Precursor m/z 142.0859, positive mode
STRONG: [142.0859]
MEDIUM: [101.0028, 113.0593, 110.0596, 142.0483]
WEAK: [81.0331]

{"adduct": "[M+H]+", "formula": "C7H11NO2", "fragments": "113.0593 C6H9O2+, 110.0596 C6H8NO+, 81.0331 C5H5O+", "groups": "ester, methoxy, secondary amine", "name": "Guvacoline", "smiles": "C1(C(=O)OC)=CCCNC1", "main_family": "Arecaceae", "instrument": "Orbitrap ID-X", "collision_energy": "NCE 20%"}
